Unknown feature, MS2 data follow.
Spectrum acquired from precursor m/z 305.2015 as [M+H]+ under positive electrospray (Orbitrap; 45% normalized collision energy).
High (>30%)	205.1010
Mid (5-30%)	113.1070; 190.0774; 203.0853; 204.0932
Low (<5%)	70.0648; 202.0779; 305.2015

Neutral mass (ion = [M+H]+): 305.2015 - 1.0073 = 304.1942 Da.
Of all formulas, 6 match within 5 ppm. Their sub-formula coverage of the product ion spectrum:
C21H24N2 +0.9 ppm, 100%
C13H25F5N2 +1.4 ppm, 93%
C11H22F2N8 +2.2 ppm, 85%
C18H25FN2O -2.9 ppm, 7%
C13H28N4O2S +3.0 ppm, 7%
Going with C21H24N2 here - most fragments fit it, +0.9 ppm off, RDBE 11.
Which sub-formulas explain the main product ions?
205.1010 C16H13+, loss of C5H12N2
204.0932 C16H12+, loss of C5H13N2
203.0853 C16H11+, loss of C5H14N2
190.0774 C15H10+, loss of C6H15N2
113.1070 C6H13N2+, loss of C15H12
70.0648 C4H8N+, loss of C17H17N
Fragmentation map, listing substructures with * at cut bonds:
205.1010 *CC1c2ccccc2C=Cc2ccccc21
204.0932 *CC1c2ccccc2C=Cc2ccccc21
203.0853 *CC1c2ccccc2C=Cc2ccccc21
190.0774 *C1c2ccccc2C=Cc2ccccc21
Annotation: CN1CCN(CC2c3ccccc3C=Cc3ccccc32)CC1, C21H24N2
